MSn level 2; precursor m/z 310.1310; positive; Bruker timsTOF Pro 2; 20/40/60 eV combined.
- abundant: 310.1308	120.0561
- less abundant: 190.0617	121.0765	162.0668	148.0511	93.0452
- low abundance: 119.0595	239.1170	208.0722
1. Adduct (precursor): [M+H]+
2. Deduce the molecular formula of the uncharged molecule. C16H15N5O2
3. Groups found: amide, pyridine, pyrazole
4. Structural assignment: Cc1oc(-c2cnn(C)c2)nc1C(=O)N1CCc2cnccc21
